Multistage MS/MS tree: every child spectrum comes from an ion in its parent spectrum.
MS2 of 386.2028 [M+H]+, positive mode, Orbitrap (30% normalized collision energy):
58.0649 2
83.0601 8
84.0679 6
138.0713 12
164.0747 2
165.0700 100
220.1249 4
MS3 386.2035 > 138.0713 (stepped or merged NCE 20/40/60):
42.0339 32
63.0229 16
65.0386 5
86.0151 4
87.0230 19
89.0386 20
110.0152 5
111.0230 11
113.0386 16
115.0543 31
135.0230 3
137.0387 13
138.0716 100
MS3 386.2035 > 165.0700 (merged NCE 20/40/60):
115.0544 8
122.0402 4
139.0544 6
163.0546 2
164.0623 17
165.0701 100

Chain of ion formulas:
C25H25FN3+ -(C17H16N2)-> C8H9FN+
C25H25FN3+ -(C12H16FN3)-> C13H9+
Question: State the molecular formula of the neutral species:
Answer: C25H24FN3
Question: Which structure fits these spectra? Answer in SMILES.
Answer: c1cc(F)ccc1C(C)=NN1CCN(C2c3ccccc3-c3ccccc32)CC1
